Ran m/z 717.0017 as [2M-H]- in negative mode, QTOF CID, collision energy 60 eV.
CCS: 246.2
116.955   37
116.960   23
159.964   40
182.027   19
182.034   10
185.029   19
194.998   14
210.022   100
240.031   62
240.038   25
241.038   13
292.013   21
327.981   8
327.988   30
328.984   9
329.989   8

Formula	C14H14ClNO4S2
Rdbe	8
Smiles	O=C(NCc1ccc(S(=O)(=O)CCO)cc1)c1ccc(Cl)s1
